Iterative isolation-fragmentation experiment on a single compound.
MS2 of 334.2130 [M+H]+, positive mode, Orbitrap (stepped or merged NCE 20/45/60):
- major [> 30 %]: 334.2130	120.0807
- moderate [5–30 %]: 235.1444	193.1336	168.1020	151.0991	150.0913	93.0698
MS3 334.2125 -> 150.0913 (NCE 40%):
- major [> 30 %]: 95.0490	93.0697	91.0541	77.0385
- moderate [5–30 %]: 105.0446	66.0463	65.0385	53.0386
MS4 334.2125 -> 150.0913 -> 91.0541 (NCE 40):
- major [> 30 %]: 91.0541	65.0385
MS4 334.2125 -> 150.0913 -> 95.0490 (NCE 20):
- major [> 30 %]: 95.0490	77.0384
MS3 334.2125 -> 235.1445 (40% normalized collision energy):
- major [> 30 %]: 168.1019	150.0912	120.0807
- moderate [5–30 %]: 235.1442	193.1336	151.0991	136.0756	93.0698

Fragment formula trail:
C18H28N3O3+ -(C9H16N2O2)-> C9H12NO+ -(C2H5NO)-> C7H7+
C18H28N3O3+ -(C9H16N2O2)-> C9H12NO+ -(C3H5N)-> C6H7O+
C18H28N3O3+ -(C5H9NO)-> C13H19N2O2+
{"formula": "C18H27N3O3", "smiles": "COc1c(C)cnc(CN2CCOC(C(=O)N3CCCC3)C2)c1C", "name": "4-[(4-methoxy-3,5-dimethylpyridin-2-yl)methyl]-2-(pyrrolidine-1-carbonyl)morpholine"}
